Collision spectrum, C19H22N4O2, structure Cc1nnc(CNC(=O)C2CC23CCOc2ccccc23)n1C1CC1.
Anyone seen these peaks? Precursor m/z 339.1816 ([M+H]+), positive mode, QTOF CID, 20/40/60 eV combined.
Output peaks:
84.0562	0.04 [C3H6N3+]
91.0547	0.05 [C7H7+]
115.0547	0.12 [C9H7+]
124.0876	0.14 [C6H10N3+]
129.0705	0.02 [C10H9+]
131.0498	0.05 [C9H7O+]
131.0862	0.07 [C10H11+]
136.0878	0.41 [C7H10N3+]
141.0705	0.14 [C11H9+]
144.0577	0.13
153.1142	1.00 [C7H13N4+]
159.0812	0.11 [C11H11O+]
169.0660	0.08 [C12H9O+]
187.0765	0.23 [C12H11O2+]
321.1723	0.04 [C19H21N4O+]
339.1821	0.96 [C19H23N4O2+]
Collision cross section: 186.0
